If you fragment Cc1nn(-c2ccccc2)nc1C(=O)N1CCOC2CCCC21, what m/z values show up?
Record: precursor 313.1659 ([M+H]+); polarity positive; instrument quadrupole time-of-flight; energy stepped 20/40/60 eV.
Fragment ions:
<5%:
90.034, 229.109, 130.065
5-30%:
313.167, 117.045, 77.039, 103.055
>30%:
186.067
